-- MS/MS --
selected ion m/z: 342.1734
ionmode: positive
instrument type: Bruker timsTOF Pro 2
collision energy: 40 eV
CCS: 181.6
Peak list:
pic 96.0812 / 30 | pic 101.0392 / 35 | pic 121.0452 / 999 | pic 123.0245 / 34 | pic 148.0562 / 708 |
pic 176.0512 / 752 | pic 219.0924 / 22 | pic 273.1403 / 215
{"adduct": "[M+H]+", "neutral_mass": "341.1652", "precursor_ion": "C18H21FN5O+", "fragments": "273.1403 C16H18FN2O+; 176.0512 C10H7FNO+; 148.0562 C9H7FN+", "formula": "C18H20FN5O", "rdbe": "11", "groups": "tertiary amine; benzene ring; piperidine; aryl fluoride", "smiles": "Fc1cccc(-c2nc(CN3CCCCC3Cn3cncn3)co2)c1"}
